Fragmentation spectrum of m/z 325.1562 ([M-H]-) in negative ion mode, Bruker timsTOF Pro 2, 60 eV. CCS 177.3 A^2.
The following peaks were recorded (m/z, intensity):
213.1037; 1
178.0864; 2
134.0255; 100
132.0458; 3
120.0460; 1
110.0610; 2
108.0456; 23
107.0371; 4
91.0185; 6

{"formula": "C19H22N2O3", "smiles": "N(C(C)=O)c1cccc(COc2cccc(NC(=O)C(C)C)c2)c1"}
